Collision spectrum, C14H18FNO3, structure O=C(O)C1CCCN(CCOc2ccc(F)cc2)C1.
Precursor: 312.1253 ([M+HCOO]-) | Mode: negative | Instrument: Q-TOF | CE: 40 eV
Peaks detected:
268.1390:295 228.1038:999[C11H15FNO3-] 228.0961:728 198.1044:214 170.0984:510[C9H13FNO-] 165.9941:21 117.0353:310
Ion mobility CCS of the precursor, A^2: 201.5
